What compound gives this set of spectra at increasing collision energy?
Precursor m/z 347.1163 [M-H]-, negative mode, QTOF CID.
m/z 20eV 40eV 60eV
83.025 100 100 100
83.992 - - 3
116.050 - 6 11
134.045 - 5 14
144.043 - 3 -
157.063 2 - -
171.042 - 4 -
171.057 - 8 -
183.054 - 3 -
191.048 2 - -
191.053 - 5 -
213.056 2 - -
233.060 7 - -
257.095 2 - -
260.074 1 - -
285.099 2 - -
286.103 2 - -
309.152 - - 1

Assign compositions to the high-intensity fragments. 83.025 C3H3N2O-. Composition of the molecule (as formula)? C16H17FN4O4. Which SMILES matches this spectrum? Cc1nc(C(NC(=O)CN2CCOCC2=O)c2ccccc2F)no1.
